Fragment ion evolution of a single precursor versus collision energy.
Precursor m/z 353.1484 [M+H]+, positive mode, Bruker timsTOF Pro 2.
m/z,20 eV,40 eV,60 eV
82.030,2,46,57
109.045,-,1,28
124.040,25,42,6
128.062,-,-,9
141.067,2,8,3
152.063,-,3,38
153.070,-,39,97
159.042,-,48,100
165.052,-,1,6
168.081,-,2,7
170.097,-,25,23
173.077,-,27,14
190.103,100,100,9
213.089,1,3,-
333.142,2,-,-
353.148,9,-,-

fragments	173.077 C12H10F+; 159.042 C8H6F3+; 124.040 C6H6NO2+; 109.045 C7H6F+
formula	C18H19F3N2O2
smiles	Cc1noc(C)c1C(=O)NC1CCCC1c1ccccc1C(F)(F)F
